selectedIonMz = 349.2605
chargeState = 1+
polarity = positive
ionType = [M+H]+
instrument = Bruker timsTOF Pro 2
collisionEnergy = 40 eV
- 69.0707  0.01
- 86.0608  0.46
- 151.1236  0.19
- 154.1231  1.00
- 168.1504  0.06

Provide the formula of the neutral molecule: C19H32N4O2. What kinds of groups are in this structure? amide; tertiary amine; morpholine; pyrazole. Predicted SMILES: Cc1nn(C)c(C)c1CC(C)NC(=O)C1COCCN1C1CCCC1.
